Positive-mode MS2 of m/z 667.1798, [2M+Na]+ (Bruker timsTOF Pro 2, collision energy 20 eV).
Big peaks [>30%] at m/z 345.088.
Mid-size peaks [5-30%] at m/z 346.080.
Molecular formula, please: C13H17F3N2O2S
What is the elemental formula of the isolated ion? C26H34F6N4NaO4S2+
